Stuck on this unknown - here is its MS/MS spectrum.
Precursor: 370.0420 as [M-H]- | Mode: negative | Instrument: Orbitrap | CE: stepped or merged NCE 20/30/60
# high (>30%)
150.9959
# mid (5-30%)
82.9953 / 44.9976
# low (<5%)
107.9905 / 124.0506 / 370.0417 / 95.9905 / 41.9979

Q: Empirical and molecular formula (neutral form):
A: C16H13N5O2S2
Q: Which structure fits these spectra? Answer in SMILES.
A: O=C(NCc1ccc(-c2nc(-c3cccs3)no2)s1)c1ccnn1C
Q: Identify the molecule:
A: 1-METHYL-N-({5-[3-(THIOPHEN-2-YL)-1,2,4-OXADIAZOL-5-YL]THIOPHEN-2-YL}METHYL)-1H-PYRAZOLE-5-CARBOXAMIDE
